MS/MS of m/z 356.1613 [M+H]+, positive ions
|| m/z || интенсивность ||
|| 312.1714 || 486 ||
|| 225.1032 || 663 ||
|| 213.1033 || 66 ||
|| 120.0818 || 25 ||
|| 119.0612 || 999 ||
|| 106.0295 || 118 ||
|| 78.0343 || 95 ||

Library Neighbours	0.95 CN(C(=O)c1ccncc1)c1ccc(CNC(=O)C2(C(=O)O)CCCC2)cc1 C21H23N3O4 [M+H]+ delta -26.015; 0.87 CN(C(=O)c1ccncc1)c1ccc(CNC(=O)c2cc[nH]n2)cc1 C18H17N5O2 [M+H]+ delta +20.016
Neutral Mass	355.1532
Formula	C19H21N3O4
Fragments	312.1714 C18H22N3O2+, 225.1032 C14H13N2O+, 119.0612 C7H7N2+, 106.0295 C6H4NO+, 78.0343 C5H4N+
Smiles	CN(C(=O)c1ccncc1)c1ccc(CNC(=O)C(C)(C)C(=O)O)cc1
Instrument	Bruker timsTOF Pro 2
Collision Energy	20/40/60 eV combined
Ccs	175.6
